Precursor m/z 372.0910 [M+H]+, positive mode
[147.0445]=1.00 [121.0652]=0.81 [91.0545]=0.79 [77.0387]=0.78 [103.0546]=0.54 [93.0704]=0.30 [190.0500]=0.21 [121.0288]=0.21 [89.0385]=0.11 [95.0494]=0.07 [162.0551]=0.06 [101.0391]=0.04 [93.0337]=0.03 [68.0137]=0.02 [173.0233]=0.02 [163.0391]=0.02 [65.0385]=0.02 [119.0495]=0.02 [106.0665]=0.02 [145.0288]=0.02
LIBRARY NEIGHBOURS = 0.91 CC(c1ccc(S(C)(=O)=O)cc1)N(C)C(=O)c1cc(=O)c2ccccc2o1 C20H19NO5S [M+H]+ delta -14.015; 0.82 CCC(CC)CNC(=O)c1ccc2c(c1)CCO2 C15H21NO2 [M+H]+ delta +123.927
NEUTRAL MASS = 371.0827
FORMULA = C19H17NO5S
FRAGMENTS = 190.0500 C10H8NO3+, 162.0551 C9H8NO2+, 147.0445 C9H7O2+, 103.0546 C8H7+, 101.0391 C8H5+, 91.0545 C7H7+, 77.0387 C6H5+
GROUPS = amide; sulfone; benzene ring
SMILES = CC(NC(=O)c1cc(=O)c2ccccc2o1)c1ccc(S(C)(=O)=O)cc1
INSTRUMENT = Bruker timsTOF Pro 2
COLLISION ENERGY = 60 eV
CCS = 175.6
